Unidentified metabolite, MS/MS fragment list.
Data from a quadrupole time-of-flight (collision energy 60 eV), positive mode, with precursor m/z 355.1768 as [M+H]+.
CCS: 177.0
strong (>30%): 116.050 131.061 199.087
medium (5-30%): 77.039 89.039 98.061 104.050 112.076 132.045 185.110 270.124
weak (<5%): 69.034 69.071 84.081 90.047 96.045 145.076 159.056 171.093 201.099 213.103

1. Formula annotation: C19H22N4O3
2. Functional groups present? lactam, benzene ring
3. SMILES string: CC1(c2nc(-c3cccc(CN4CCCC4=O)c3)no2)CCC(=O)NC1
